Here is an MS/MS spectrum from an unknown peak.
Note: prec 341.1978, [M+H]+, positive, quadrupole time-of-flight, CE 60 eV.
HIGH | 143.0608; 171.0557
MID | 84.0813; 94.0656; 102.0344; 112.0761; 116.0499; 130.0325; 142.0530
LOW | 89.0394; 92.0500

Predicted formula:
C19H24N4O2
Output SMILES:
CCCNC(=O)C1CCN(C(=O)c2ccccc2-c2ncc[nH]2)CC1
Identified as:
1-[2-(1H-imidazol-2-yl)benzoyl]-N-propylpiperidine-4-carboxamide
